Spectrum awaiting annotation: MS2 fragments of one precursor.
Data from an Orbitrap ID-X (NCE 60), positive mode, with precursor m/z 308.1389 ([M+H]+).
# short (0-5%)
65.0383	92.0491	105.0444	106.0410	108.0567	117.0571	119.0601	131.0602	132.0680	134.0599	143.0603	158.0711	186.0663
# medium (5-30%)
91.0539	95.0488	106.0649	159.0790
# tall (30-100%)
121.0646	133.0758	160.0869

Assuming [M+H]+, what neutral mass results? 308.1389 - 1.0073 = 307.1316 Da.
Mass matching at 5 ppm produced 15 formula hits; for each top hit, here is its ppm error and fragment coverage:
C8H15F2N9O2 -0.2 ppm, 98%
C18H17N3O2 -1.5 ppm, 100%
C9H19FN7O2P -1.8 ppm, 99%
C13H17F4N3O +2.8 ppm, 75%
C11H14FN9O +3.5 ppm, 100%
Result: C18H17N3O2 (-1.5 ppm, RDBE 12). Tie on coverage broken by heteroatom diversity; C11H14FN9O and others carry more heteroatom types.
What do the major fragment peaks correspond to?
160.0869 C9H10N3+, loss of C9H8O2
159.0790 C9H9N3+, loss of C9H9O2
143.0603 C9H7N2+, loss of C9H11NO2
134.0599 C8H8NO+, loss of C10H10N2O
121.0646 C8H9O+, loss of C10H9N3O
106.0649 C7H8N+, loss of C11H10N2O2
95.0488 C6H7O+, loss of C12H11N3O
92.0491 C6H6N+, loss of C12H12N2O2
91.0539 C7H7+, loss of C11H11N3O2; benzyl/tropylium
Bond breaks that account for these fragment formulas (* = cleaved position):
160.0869 *Nc1ccc(-c2ccn[nH]2)cc1
159.0790 *Nc1ccc(-c2ccn[nH]2)cc1
143.0603 *c1ccc(-c2ccn[nH]2)cc1
121.0646 *Cc1cccc(OC)c1
The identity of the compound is COc1cccc(CC(=O)Nc2ccc(-c3ccn[nH]3)cc2)c1, formula C18H17N3O2.
